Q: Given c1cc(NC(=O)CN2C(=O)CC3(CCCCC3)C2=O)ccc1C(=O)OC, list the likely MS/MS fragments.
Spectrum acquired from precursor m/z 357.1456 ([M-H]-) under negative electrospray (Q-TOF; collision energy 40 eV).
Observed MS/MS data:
msms = {84.009: 106, 135.033: 78, 150.056: 242, 150.092: 41, 166.088: 999, 180.103: 58, 207.077: 23, 357.146: 128}
